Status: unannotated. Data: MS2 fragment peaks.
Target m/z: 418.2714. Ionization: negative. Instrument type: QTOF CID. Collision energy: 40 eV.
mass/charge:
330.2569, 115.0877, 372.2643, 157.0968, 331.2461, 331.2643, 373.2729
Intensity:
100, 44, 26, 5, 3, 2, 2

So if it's [M+HCOO]-, the molecule itself is 418.2714 - 44.9982 = 373.2732 Da.
My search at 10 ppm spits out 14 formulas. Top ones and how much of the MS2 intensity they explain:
C22H35N3O2 +0.7 ppm, 100%
C15H35N9S -1.1 ppm, 100%
C20H34F3N3 +7.3 ppm, 100%
C22H35N3O2 and C15H35N9S tie on the fragments. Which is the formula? C22H35N3O2 (+0.7 ppm, RDBE 7).
Explained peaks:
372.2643 C22H34N3O2-, loss of formic acid from the adduct (CH2O2)
330.2569 C20H32N3O-, loss of C3H4O3
157.0968 C7H13N2O2-, loss of C16H23NO2
115.0877 C5H11N2O-, loss of C18H25NO3
All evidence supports C22H35N3O2 with the connectivity CC(C)C(NC(C)=O)C(=O)NCc1ccccc1CN1CC(C)CC(C)C1.
